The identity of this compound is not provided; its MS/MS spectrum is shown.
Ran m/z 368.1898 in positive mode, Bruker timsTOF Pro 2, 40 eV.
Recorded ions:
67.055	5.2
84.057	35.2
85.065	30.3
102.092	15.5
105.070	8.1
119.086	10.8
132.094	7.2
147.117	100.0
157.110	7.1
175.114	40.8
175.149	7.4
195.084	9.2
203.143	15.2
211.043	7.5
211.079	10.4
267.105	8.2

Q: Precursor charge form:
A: [M+H]+
Q: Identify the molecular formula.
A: C19H29NO4S
Q: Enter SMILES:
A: Cc1ccc(C(C)(C)C)cc1S(=O)(=O)C(C)C(=O)NCC1CCCO1
